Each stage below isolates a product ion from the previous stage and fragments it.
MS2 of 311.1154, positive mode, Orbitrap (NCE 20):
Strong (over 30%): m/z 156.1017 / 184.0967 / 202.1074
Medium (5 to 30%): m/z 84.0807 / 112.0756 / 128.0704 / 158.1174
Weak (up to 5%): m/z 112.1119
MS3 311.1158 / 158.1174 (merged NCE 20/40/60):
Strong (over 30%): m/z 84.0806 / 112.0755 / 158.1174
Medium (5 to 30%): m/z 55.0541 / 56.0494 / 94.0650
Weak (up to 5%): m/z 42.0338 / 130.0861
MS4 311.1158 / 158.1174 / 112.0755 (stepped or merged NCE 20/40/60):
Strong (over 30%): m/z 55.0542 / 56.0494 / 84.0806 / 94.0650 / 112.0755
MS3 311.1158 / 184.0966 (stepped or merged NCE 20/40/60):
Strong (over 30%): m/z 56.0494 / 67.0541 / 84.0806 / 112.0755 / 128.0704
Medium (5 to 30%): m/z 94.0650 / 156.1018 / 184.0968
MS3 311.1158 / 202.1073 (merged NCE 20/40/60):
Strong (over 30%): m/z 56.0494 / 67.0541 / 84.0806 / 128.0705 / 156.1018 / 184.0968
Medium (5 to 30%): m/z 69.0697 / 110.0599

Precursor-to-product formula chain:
C15H20ClN2O3+, minus C7H4ClNO gives C8H16NO2+, minus C2H6O gives C6H10NO+
C15H20ClN2O3+, minus C6H6ClN gives C9H14NO3+
{"adduct": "[M+H]+", "formula": "C15H19ClN2O3", "smiles": "CCOC(=O)C1CCN(C(=O)Nc2ccccc2Cl)CC1"}
